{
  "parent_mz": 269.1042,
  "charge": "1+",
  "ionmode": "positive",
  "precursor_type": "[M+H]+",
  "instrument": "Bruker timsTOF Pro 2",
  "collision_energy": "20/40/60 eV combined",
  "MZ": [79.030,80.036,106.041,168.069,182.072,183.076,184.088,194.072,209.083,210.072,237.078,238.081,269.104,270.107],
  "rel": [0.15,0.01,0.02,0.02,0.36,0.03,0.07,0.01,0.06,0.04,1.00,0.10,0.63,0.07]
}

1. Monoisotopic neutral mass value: 268.0960
2. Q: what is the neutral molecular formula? C14H12N4O2
3. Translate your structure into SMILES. n12cccnc1nc(-c1ccccc1)c2NC(=O)OC
